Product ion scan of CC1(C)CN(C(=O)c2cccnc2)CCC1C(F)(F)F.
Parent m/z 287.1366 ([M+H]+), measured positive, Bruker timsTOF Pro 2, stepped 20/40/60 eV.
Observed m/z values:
Dominant (>30%): m/z 108.045; 287.137
Intermediate (5-30%): m/z 80.049; 180.100
Minor (<5%): m/z 78.034
Collision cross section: 166.7
